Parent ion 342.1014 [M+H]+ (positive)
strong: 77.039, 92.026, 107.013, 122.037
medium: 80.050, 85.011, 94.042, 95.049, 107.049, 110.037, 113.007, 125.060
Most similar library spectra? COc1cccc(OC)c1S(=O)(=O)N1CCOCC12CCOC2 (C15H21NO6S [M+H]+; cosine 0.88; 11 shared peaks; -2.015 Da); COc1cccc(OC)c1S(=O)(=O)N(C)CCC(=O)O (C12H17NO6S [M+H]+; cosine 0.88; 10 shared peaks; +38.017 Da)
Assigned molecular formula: C15H19NO6S
Can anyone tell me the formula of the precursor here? C15H20NO6S+
What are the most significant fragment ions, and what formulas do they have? 107.013 C6H3O2+, 92.026 C6H4O+, 77.039 C6H5+
Fingerprint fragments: 77.039 = phenyl
Top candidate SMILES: C12CCC(CC1C(=O)O)N2S(=O)(=O)c1c(OC)cccc1OC
Instrument: Bruker timsTOF Pro 2
Which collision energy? 60 eV
CCS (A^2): 167.5
